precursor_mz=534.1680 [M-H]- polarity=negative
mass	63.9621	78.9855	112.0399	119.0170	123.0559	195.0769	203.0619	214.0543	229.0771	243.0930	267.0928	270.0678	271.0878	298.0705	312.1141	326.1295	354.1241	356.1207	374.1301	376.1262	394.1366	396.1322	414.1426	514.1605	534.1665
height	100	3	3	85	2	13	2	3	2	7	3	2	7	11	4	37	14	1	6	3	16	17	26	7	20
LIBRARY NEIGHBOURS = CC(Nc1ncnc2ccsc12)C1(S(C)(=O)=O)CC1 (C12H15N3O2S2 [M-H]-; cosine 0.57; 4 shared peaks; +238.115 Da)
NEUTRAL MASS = 535.1764
FORMULA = C23H29F4N3O5S
SMILES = CCC(NC(=O)C(CS(=O)(=O)CC1CC1)NC(c1ccc(F)cc1)C(F)(F)F)C(=O)C(=O)NC1CC1
INSTRUMENT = Orbitrap ID-X, MSn scans merged into one pseudo-MS2
COLLISION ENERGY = merged NCE 15/20/40/60
